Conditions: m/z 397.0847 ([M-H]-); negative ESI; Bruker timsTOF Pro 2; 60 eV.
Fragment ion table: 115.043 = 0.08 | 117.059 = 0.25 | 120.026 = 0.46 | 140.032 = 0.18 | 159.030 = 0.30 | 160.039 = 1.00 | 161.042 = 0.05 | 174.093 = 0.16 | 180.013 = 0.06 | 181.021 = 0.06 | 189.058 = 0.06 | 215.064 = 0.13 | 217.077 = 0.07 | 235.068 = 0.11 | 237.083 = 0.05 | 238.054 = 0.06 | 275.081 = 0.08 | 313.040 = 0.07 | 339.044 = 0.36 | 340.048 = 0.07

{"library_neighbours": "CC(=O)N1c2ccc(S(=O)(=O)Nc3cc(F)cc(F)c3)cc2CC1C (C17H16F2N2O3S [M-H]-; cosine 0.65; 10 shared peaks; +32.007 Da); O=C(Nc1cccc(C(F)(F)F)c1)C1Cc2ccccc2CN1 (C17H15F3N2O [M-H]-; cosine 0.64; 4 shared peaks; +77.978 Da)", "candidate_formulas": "C12H17ClF2N6O5 (+0.7 ppm), C18H17F3N2O3S (+2.0 ppm), C12H20Cl2F4N4O2 (+5.1 ppm), C15H13F3N6O4 (-7.7 ppm); 214 CHNOPSFCl formulas within 10 ppm", "formula": "C18H17F3N2O3S", "precursor_ion": "C18H16F3N2O3S-", "groups": "amide; aniline nitrogen; sulfonamide; benzene ring; aryl fluoride", "smiles": "c1cc2c(cc1S(=O)(=O)Nc1ccc(F)c(C(F)F)c1)N(C(=O)CC)CC2", "name": "N-[3-(difluoromethyl)-4-fluorophenyl]-1-propanoyl-2,3-dihydro-1H-indole-6-sulfonamide"}
